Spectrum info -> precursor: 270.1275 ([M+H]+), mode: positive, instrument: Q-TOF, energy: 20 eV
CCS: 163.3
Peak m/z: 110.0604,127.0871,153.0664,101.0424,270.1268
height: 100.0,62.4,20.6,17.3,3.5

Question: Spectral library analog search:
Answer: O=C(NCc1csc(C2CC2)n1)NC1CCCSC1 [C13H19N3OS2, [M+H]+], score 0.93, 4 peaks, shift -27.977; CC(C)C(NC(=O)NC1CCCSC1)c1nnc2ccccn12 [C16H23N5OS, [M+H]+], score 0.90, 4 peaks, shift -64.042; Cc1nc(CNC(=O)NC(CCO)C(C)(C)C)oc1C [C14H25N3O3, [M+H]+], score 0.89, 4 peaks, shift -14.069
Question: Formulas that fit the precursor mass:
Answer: C12H16F5N (-0.2 ppm), C12H19N3O2S (+1.6 ppm), C7H14F3N7O (-3.6 ppm), C10H21FNO4P (+3.7 ppm), C14H20ClNO2 (+7.3 ppm); 19 CHNOPSFCl formulas within 10 ppm
Question: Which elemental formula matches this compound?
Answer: C12H19N3O2S
Question: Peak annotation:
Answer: 153.0664 C7H9N2O2+, 127.0871 C6H11N2O+, 110.0604 C6H8NO+
Question: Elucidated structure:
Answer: Cc1nc(CNC(=O)NCC2CCCS2)oc1C
